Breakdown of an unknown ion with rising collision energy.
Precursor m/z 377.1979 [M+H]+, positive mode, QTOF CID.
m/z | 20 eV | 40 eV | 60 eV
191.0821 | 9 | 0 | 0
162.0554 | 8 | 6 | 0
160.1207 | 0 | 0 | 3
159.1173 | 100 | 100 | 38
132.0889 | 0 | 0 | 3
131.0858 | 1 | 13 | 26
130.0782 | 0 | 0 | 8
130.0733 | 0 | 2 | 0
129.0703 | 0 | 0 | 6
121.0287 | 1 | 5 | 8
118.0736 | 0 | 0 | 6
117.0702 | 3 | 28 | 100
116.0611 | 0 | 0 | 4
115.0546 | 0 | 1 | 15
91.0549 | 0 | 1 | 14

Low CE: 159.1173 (C12H15+) most intense. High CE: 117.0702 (C9H9+) most intense.
List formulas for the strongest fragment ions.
159.1173 C12H15+, 131.0858 C10H11+, 117.0702 C9H9+, 115.0546 C9H7+, 91.0549 C7H7+
Which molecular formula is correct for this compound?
C22H24N4O2
Connectivity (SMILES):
c1(=O)c2ccccc2nnn1CCC(=O)NC(C)c1ccc2c(c1)CCCC2
